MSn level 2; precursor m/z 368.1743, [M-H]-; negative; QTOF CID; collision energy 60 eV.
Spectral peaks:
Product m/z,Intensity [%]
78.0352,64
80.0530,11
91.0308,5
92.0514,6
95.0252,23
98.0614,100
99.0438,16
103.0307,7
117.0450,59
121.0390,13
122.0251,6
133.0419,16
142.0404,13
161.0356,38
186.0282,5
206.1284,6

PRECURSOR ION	C19H22N5O3-
FORMULA	C19H23N5O3
RDBE	11
SMILES	O=C(NCC(=O)N1CCCCC1c1nnc(C2CCC2)o1)c1cccnc1
NAME	N-{2-[2-(5-cyclobutyl-1,3,4-oxadiazol-2-yl)piperidin-1-yl]-2-oxoethyl}pyridine-3-carboxamide
